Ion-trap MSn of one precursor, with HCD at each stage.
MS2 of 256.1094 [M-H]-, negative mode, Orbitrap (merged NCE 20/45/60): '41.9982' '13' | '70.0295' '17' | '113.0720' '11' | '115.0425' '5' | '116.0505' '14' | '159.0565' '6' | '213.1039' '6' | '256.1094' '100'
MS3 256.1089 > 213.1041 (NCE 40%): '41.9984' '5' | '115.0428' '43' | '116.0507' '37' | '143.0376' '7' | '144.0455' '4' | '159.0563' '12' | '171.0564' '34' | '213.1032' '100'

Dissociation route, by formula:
C14H14N3O2- -(CHNO)-> C13H13N2O-
{"formula": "C14H15N3O2", "smiles": "NC(=O)C1CCN(C(=O)c2ccc3[nH]ccc3c2)C1"}
